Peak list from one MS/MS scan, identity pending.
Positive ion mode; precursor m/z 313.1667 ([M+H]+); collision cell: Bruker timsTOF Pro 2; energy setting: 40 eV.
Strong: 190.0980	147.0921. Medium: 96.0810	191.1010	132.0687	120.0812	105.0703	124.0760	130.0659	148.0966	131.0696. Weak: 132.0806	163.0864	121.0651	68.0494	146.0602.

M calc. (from [M+H]+): 313.1667 - 1.0073 = 312.1594 Da
Note: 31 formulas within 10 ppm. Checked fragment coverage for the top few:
C14H21FN4O3 -1.1 ppm, 93%
C8H22FN8O2P +2.2 ppm, 91%
C17H20N4O2 +2.6 ppm, 91%
C10H17FN10O +7.5 ppm, 90%
C14H24N4O2S -8.2 ppm, 91%
Result: C17H20N4O2 (+2.6 ppm, RDBE 10). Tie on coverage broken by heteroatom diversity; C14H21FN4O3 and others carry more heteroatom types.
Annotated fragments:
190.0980 C10H12N3O+, loss of C7H9NO
124.0760 C7H10NO+, loss of C10H11N3O
105.0703 C8H9+, loss of C9H12N4O2
96.0810 C6H10N+, loss of C11H11N3O2
Cleaved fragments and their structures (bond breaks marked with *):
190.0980 *n1c(=O)ncn1-c1cc(C)ccc1C
124.0760 *C1CCN(C2CC2)C1=O
105.0703 *c1cc(C)ccc1C
Verdict: Cc1ccc(C)c(-n2cnc(=O)n2C2CCN(C3CC3)C2=O)c1 (formula C17H20N4O2).
